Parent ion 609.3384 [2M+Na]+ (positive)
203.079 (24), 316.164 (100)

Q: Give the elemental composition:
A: C15H23N3O3
Q: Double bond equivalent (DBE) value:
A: 6
Q: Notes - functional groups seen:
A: carboxylic acid, amide, pyrazole
Q: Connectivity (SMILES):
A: CC(C)CC(NC(=O)c1ccn(C2CCCC2)n1)C(=O)O
Q: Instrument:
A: Bruker timsTOF Pro 2
Q: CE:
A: 40 eV
Q: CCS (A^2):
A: 258.6
